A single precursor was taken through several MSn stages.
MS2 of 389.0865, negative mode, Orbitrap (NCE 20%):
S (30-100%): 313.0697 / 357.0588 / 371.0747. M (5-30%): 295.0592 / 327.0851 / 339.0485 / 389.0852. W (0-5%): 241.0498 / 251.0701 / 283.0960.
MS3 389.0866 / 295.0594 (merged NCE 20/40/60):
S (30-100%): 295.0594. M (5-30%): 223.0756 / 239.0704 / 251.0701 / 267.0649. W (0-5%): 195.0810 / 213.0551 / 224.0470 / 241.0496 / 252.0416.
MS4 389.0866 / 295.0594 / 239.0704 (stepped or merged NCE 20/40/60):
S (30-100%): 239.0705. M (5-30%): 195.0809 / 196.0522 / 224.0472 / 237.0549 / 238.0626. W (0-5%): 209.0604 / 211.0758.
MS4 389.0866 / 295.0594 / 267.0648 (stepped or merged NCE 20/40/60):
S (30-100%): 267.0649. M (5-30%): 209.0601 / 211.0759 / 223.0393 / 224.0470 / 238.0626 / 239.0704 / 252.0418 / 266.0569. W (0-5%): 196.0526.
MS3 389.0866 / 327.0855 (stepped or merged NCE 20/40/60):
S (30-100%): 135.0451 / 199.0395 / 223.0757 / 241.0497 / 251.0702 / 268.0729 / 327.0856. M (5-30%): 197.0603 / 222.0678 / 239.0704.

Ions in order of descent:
C19H17O9-, minus C2H6O4 gives C17H11O5-, minus C2O2 gives C15H11O3-
C19H17O9-, minus C2H6O4 gives C17H11O5-, minus CO gives C16H11O4-
C19H17O9-, minus CH2O3 gives C18H15O6-
Q: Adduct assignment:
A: [M-H]-
Q: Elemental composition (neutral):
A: C19H18O9
Q: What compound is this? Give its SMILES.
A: c12c(C)c(C(=O)O)c(O)c(COC)c1OC(=O)c1c(C)cc(O)c(CO)c1O2
